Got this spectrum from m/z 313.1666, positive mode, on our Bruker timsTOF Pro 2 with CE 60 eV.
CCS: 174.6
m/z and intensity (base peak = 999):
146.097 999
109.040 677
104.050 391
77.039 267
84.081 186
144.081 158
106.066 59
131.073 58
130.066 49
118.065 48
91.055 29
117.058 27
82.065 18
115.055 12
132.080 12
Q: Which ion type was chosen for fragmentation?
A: [M+H]+
Q: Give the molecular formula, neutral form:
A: C17H20N4O2
Q: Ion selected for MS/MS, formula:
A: C17H21N4O2+
Q: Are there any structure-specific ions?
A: 84.081 = tetrahydropyridinium (piperidine type), 77.039 = phenyl
Q: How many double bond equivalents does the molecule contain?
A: 10
Q: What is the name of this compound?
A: N,3-dimethyl-N-(2-oxo-1-phenylpiperidin-3-yl)-1H-pyrazole-5-carboxamide
Q: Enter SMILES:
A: Cc1cc(C(=O)N(C)C2CCCN(c3ccccc3)C2=O)[nH]n1
